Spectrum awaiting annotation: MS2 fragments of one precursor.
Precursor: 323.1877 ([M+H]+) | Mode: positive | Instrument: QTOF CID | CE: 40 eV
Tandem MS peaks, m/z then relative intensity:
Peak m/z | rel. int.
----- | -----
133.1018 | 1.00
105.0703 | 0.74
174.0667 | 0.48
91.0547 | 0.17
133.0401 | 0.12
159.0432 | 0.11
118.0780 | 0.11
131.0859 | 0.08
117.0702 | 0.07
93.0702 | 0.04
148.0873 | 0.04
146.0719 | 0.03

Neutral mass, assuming [M+H]+: 323.1877 - 1.0073 = 322.1804 Da.
With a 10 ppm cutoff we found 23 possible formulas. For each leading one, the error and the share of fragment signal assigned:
C16H23FN4O2 -0.3 ppm, 100%
C17H27N2O2P -1.8 ppm, 78%
C19H22N4O +3.3 ppm, 100%
C16H26N4OS -7.2 ppm, 100%
Tie-break: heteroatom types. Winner C19H22N4O (+3.3 ppm, RDBE 11); runner-up C16H23FN4O2 needs more element kinds.
Breaking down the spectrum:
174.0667 C9H8N3O+, loss of C10H15N
159.0432 C8H5N3O+, loss of C11H18N
133.1018 C10H13+, loss of C9H10N4O
131.0859 C10H11+, loss of C9H12N4O
118.0780 C9H10+, loss of C10H13N4O
117.0702 C9H9+, loss of C10H14N4O
105.0703 C8H9+, loss of C11H14N4O
93.0702 C7H9+, loss of C12H14N4O
91.0547 C7H7+, loss of C12H16N4O; benzyl/tropylium
Fragment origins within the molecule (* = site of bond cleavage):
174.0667 *C(=O)c1c[nH]cc1-c1cnn(C)c1
159.0432 *C(=O)c1c[nH]cc1-c1cnn(*)c1
133.1018 *Cc1ccc(C(C)C)cc1
131.0859 *Cc1ccc(C(C)C)cc1
The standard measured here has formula C19H22N4O and structure CC(C)c1ccc(CNC(=O)c2c[nH]cc2-c2cnn(C)c2)cc1.
